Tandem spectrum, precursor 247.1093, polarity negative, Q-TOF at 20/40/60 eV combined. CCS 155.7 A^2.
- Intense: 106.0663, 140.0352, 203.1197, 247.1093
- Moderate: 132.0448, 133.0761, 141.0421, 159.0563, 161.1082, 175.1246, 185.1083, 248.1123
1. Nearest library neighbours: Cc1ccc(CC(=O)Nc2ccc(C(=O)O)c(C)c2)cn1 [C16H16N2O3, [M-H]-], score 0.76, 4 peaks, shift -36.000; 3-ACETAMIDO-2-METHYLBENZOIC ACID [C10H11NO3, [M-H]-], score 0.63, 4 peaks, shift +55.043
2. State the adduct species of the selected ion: [M-H]-
3. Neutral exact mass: 248.1161
4. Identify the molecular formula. C13H16N2O3
5. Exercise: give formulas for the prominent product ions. 203.1197 C12H15N2O-, 140.0352 C6H6NO3-, 133.0761 C8H9N2-, 132.0448 C8H6NO-, 106.0663 C7H8N-
6. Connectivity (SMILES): CCC(C(=O)O)N1CC(=O)Nc2ccccc2C1
